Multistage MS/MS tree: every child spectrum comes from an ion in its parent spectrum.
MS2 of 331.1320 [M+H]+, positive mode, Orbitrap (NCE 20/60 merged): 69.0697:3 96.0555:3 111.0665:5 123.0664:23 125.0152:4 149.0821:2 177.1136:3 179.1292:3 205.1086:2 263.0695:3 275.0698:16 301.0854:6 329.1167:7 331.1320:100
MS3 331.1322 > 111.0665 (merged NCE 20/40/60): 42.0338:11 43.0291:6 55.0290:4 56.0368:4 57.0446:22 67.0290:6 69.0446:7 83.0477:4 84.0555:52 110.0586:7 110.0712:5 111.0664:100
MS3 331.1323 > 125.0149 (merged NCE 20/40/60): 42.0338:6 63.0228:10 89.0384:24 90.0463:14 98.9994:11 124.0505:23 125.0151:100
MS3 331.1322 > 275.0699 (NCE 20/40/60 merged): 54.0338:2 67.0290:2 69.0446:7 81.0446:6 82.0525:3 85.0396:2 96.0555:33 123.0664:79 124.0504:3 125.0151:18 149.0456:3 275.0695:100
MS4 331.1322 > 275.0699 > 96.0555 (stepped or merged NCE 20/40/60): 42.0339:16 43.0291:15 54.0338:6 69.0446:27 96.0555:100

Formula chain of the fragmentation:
C17H20ClN4O+ -(C10H14N4O)-> C7H6Cl+
C17H20ClN4O+ -(C4H8)-> C13H12ClN4O+ -(C9H6ClNO)-> C4H6N3+
FORMULA: C17H19ClN4O
SMILES: c1(N2CCCCC2)ncc(NC(=O)Cc2ccc(Cl)cc2)cn1
NAME: 2-(4-CHLOROPHENYL)-N-[2-(PIPERIDIN-1-YL)PYRIMIDIN-5-YL]ACETAMIDE
